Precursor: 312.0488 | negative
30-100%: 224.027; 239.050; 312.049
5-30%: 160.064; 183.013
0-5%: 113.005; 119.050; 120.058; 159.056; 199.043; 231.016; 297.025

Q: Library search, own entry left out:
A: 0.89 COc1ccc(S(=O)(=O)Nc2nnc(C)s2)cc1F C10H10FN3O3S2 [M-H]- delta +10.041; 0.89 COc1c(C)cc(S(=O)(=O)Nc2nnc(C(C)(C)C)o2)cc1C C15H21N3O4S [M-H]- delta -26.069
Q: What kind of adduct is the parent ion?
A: [M-H]-
Q: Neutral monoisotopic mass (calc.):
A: 313.0555
Q: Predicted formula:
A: C12H15N3O3S2
Q: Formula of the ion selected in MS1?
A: C12H14N3O3S2-
Q: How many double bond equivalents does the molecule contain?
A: 7
Q: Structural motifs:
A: methoxy; sulfonamide; benzene ring
Q: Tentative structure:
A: COc1cc(C)c(S(=O)(=O)Nc2nnc(C)s2)cc1C
Q: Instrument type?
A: Bruker timsTOF Pro 2
Q: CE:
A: stepped 20/40/60 eV
Q: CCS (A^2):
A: 171.5
